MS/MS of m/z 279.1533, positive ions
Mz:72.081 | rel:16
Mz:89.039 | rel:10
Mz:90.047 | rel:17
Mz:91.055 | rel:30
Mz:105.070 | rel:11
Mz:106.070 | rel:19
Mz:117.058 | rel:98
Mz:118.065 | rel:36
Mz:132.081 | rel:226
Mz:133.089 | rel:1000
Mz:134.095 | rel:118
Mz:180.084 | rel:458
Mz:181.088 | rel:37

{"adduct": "[M+H]+", "formula": "C15H22N2OS", "fragments": "180.084 C10H14NS+; 133.089 C9H11N+; 132.081 C9H10N+; 117.058 C8H7N+", "diagnostic_ions": "91.055 = benzyl/tropylium", "groups": "amide, aniline nitrogen, thioether, benzene ring, pyrrolidine", "smiles": "CSCc1cccc(NC(C)C(=O)N2CCCC2)c1", "name": "2-({3-[(methylsulfanyl)methyl]phenyl}amino)-1-(pyrrolidin-1-yl)propan-1-one", "instrument": "Bruker timsTOF Pro 2", "collision_energy": "40 eV", "ccs": "166.3"}
